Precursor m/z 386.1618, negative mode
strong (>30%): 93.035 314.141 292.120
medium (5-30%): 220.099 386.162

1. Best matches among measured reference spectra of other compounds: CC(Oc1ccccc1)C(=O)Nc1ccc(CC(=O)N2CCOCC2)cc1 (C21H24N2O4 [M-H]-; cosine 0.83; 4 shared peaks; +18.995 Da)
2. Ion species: [M-H]-
3. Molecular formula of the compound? C21H25NO6
4. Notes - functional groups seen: carboxylic acid; amide; benzene ring; furan
5. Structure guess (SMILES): Cc1oc(C(=O)N(CCC(=O)O)C2CCOCC2)cc1COc1ccccc1
6. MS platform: Bruker timsTOF Pro 2
7. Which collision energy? stepped 20/40/60 eV
8. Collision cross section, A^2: 198.5
